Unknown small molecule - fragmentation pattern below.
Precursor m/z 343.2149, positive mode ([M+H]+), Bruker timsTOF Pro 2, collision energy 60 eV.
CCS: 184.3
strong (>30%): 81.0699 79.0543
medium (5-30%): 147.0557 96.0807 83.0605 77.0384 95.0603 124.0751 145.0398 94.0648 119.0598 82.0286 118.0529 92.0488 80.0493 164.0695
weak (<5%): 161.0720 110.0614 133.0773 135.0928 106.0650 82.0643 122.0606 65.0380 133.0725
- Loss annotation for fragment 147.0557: C11H20N2O
- What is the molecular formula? C19H26N4O2
- Substructure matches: amide, lactam, pyrazole
- Give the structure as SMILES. CC1=CCCN(C(=O)C2CCC(=O)N(C3CC3)C2c2ccnn2C)C1
